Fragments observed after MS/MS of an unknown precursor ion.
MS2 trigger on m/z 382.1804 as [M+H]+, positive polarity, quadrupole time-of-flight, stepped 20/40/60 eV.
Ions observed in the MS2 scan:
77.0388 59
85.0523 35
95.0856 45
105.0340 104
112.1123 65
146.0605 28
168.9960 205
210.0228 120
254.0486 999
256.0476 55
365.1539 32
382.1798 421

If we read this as [M+H]+, the neutral should be 382.1804 - 1.0073 = 381.1731 Da.
71 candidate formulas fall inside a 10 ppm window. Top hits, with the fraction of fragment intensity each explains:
C11H27N9O2S2 +0.6 ppm, 89%
C18H27N3O4S +2.4 ppm, 97%
C16H29F2N3OS2 +2.9 ppm, 89%
Consensus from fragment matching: C18H27N3O4S (+2.4 ppm error, RDBE 7).
Main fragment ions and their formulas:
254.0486 C11H12NO4S+, loss of C7H16N2
210.0228 C9H8NO3S+, loss of C9H20N2O
168.9960 C7H5O3S+, loss of C11H23N3O
112.1123 C7H14N+, loss of C11H14N2O4S
105.0340 C7H5O+, loss of C11H23N3O3S; benzoyl
95.0856 C7H11+, loss of C11H17N3O4S
77.0388 C6H5+, loss of C12H23N3O4S; phenyl
What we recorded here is 3,3-dimethyl-1-[2-(morpholine-4-carbonyl)benzenesulfonyl]piperidin-4-amine, with formula C18H27N3O4S and SMILES CC1(C)CN(S(=O)(=O)c2ccccc2C(=O)N2CCOCC2)CCC1N.
